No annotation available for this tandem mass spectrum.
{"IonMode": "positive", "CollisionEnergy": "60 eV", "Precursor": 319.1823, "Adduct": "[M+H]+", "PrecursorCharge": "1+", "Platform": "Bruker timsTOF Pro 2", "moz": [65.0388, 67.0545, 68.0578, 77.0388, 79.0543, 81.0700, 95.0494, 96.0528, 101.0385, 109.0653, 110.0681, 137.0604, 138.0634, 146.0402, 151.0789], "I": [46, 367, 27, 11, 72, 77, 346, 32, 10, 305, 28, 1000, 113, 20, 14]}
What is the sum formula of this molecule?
C18H23FN2O2
Annotated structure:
Cc1oc(C)c(C(=O)NCC(c2cccc(F)c2)N(C)C)c1C
What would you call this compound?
N-[2-(dimethylamino)-2-(3-fluorophenyl)ethyl]-2,4,5-trimethylfuran-3-carboxamide
